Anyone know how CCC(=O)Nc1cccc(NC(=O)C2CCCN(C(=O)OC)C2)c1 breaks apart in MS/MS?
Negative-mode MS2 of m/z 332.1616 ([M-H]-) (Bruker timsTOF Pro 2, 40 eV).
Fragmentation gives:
96.0094	5
107.0620	13
119.0623	12
124.0409	12
133.0410	9
163.0878	19
175.0884	100
177.1036	5
189.0671	16
244.1095	9
300.1357	32
332.1617	11
